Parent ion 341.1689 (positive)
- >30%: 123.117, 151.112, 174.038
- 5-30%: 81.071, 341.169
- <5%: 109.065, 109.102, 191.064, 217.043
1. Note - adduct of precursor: [M+H]+
2. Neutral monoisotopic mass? 340.1609
3. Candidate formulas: C20H24N2OS (+2.0 ppm), C15H19F3N6 (-2.1 ppm), C11H25ClN6O4 (-2.8 ppm), C16H30ClFO2S (-6.7 ppm), C11H23F2N6O2P (+8.3 ppm); 46 CHNOPSFCl formulas within 10 ppm
4. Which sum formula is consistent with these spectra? C20H24N2OS
5. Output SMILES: CC(C)=CC1C(C(=O)NC(c2ccccc2)c2nccs2)C1(C)C
6. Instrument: Bruker timsTOF Pro 2
7. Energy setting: 20 eV
8. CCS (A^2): 189.2
